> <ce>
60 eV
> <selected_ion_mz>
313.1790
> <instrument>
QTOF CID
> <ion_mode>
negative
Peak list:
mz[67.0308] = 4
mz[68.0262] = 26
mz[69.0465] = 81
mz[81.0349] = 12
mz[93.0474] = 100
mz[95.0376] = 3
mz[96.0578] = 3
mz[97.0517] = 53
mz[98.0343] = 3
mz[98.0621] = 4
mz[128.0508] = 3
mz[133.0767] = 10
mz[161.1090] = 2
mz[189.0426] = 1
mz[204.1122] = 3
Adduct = [M-H]-
Formula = C16H22N6O
Groups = amide; aniline nitrogen; pyridine; pyrrolidine
Smiles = CCn1ncnc1CNC(=O)C1CN(c2ccccn2)CC1C
Name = (3S,4S)-N-[(1-ethyl-1H-1,2,4-triazol-5-yl)methyl]-4-methyl-1-(pyridin-2-yl)pyrrolidine-3-carboxamide
